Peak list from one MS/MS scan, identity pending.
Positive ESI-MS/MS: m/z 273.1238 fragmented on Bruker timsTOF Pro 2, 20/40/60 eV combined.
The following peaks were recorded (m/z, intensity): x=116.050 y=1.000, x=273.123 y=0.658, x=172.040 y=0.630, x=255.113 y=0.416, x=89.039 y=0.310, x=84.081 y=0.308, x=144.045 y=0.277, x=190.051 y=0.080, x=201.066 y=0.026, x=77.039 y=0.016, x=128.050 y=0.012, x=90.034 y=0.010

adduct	[M+H]+
neutral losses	H2O (water) to 255.113
formula	C15H16N2O3
smiles	O=C(c1coc(-c2ccccc2)n1)N1CCCC1CO
